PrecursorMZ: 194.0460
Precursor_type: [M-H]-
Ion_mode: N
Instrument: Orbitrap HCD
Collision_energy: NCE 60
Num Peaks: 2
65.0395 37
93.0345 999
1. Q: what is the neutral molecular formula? C9H9NO4
2. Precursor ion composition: C9H8NO4-
3. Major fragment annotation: 93.0345 C6H5O-, 65.0395 C5H5-
4. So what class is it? Organic acids and derivatives > Carboxylic acids and derivatives
5. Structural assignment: O=C(O)CNC(=O)c1ccccc1O
6. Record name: Salicyluric acid
